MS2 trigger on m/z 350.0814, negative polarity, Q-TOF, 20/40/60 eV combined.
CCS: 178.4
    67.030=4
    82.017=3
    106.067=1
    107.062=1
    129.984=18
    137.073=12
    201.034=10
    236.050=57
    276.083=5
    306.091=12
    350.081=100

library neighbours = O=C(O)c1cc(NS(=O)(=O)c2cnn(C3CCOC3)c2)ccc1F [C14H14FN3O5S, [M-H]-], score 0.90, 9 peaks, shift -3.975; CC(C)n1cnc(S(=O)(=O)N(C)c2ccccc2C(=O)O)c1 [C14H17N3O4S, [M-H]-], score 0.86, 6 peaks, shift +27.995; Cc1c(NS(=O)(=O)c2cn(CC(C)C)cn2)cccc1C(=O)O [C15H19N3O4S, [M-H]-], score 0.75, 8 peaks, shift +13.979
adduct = [M-H]-
candidate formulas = C15H17N3O5S (-0.6 ppm), C11H24F2NO3PS2 (-4.7 ppm), C13H14FN7O2S (-7.7 ppm); 101 CHNOPSFCl formulas within 10 ppm
formula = C15H17N3O5S
groups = carboxylic acid; aniline nitrogen; sulfonamide; benzene ring; pyrazole
smiles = OC(=O)c1cc(NS(=O)(=O)c2cnn(C3CCOC3)c2)ccc1C
